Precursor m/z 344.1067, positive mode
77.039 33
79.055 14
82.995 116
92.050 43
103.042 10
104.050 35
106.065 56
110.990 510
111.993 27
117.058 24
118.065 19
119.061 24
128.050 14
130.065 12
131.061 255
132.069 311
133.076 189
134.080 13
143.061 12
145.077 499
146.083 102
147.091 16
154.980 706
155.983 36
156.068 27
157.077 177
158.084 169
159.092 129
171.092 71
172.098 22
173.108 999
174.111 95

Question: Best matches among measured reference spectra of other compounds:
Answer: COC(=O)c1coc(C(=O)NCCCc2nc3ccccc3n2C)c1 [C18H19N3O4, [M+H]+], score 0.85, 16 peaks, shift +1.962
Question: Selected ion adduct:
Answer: [M+H]+
Question: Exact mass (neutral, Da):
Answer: 343.0991
Question: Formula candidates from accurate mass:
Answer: C17H17N3O3S (+1.1 ppm), C10H19F5NO4P (+6.5 ppm), C9H15F6N3O4 (+8.0 ppm); 76 CHNOPSFCl formulas within 10 ppm
Question: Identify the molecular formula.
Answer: C17H17N3O3S
Question: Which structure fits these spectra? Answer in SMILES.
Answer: Cn1c(CCCNC(=O)c2ccc(C(=O)O)s2)nc2ccccc21
Question: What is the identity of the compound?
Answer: 5-{[3-(1-methyl-1H-1,3-benzodiazol-2-yl)propyl]carbamoyl}thiophene-2-carboxylic acid
Question: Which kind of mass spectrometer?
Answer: Bruker timsTOF Pro 2
Question: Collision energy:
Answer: 60 eV
Question: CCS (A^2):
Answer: 182.1
